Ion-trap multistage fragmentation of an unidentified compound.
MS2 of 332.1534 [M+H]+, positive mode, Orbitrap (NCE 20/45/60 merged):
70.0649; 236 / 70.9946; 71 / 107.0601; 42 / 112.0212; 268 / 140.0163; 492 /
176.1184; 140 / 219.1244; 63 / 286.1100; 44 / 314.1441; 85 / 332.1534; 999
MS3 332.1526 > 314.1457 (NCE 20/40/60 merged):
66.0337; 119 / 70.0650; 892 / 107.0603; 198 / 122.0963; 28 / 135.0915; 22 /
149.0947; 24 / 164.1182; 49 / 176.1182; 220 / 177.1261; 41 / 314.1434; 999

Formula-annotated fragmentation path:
C16H22N5OS+ -(H2O)-> C16H20N5S+
Formula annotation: C16H21N5OS
In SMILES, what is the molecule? Cc1cc(N2CCCC2)nc(CNC(=O)c2sc(C)nc2C)n1
